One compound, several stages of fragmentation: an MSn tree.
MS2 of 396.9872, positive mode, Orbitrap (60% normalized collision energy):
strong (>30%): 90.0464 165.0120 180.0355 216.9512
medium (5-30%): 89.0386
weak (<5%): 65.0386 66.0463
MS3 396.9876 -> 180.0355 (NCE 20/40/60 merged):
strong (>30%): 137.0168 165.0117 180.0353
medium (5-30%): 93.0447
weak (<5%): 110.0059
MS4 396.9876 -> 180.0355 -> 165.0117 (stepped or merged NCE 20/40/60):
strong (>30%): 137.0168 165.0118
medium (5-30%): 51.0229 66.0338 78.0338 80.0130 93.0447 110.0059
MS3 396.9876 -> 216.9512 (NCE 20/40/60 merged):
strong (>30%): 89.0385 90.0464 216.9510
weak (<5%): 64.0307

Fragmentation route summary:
C15H14IN2OS+ -(C7H6I)-> C8H8N2OS+ -(CH3)-> C7H5N2OS+
C15H14IN2OS+ -(C8H8N2OS)-> C7H6I+
{"adduct": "[M+H]+", "formula": "C15H13IN2OS", "name": "2-{[(3-IODOPHENYL)METHYL]SULFANYL}-5-METHOXY-1H-1,3-BENZODIAZOLE", "smiles": "COc1ccc2nc(SCc3cccc(I)c3)[nH]c2c1"}
